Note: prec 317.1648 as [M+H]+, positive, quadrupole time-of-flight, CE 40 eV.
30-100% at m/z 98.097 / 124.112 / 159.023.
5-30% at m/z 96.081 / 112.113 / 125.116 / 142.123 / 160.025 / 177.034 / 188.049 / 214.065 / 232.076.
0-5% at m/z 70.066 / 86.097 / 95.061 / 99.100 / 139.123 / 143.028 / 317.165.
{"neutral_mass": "316.1569", "precursor_ion": "C13H25N4O3S+", "formula": "C13H24N4O3S", "smiles": "Cc1nc(S(=O)(=O)NCC(O)CN2CCCCC2)cn1C"}
